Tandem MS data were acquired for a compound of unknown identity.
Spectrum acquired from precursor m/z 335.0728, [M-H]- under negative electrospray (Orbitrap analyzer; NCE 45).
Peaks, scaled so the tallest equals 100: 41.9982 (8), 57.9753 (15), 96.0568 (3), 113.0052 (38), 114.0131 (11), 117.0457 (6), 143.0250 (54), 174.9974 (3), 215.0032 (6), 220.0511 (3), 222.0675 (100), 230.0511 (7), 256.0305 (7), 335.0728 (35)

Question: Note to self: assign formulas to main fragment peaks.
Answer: 256.0305 C11H6N5OS-, 230.0511 C10H8N5S-, 41.9982 CNO-
Question: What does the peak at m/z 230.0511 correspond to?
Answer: C10H8N5S-
Question: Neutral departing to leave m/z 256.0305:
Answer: C5H5N
Question: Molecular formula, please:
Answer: C16H12N6OS
Question: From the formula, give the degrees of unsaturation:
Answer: 14
Question: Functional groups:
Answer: amide; benzene ring; pyridine
Question: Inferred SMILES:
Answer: Cc1nnc2sc(-c3cccc(NC(=O)c4cccnc4)c3)nn12
Question: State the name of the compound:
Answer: N-[3-(3-methyl[1,2,4]triazolo[3,4-b][1,3,4]thiadiazol-6-yl)phenyl]nicotinamide
